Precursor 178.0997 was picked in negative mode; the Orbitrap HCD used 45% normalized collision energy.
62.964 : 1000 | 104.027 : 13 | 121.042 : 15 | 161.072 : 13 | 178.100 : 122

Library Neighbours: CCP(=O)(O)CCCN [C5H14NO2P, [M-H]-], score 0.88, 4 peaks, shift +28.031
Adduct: [M-H]-
Candidate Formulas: C6H14FN3O2 (-0.2 ppm), C7H18NO2P (-3.0 ppm), C8H18ClNO (-4.0 ppm)
Formula: C7H18NO2P
Class: Organophosphorus compounds
Groups: primary amine
Smiles: CCCCP(=O)(O)CCCN
